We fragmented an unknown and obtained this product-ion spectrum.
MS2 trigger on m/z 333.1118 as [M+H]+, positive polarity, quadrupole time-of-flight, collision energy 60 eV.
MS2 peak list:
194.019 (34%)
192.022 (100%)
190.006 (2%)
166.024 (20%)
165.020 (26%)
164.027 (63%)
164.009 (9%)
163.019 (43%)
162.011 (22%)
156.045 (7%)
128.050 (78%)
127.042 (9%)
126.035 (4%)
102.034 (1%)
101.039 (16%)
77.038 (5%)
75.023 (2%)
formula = C16H17ClN4O2
name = [1-(8-chloroquinoline-5-carbonyl)piperidin-4-yl]urea
smiles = c1cnc2c(Cl)ccc(C(=O)N3CCC(NC(N)=O)CC3)c2c1
